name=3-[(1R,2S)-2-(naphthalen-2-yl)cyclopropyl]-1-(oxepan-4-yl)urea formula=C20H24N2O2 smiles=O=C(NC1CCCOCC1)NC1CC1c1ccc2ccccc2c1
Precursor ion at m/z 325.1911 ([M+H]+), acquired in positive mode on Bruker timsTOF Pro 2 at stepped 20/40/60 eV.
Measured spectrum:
325.192 (6, C20H25N2O2+), 184.113 (100, C13H14N+), 167.086 (54, C13H11+), 165.070 (17, C13H9+), 152.063 (23, C12H8+), 143.086 (3, C11H11+), 141.070 (61, C11H9+), 129.070 (3, C10H9+), 128.062 (5, C10H8+), 116.108 (15, C6H14NO+), 115.055 (6), 99.081 (11, C6H11O+), 81.071 (13, C6H9+), 79.055 (3, C6H7+)
